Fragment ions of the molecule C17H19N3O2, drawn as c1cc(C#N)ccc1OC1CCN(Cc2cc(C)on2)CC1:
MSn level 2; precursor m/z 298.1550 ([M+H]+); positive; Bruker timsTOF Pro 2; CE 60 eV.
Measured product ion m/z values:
77.039,140 (C6H5+)
81.058,63 (C5H7N+)
82.065,603 (C5H8N+)
89.039,188 (C7H5+)
96.081,902 (C6H10N+)
97.089,242 (C6H11N+)
102.034,932 (C7H4N+)
104.050,207 (C7H6N+)
115.055,127 (C9H7+)
116.050,999 (C8H6N+)
117.070,124 (C9H9+)
120.045,366 (C7H6NO+)
127.055,237 (C10H7+)
130.041,181
132.045,673 (C8H6NO+)
144.045,199 (C9H6NO+)
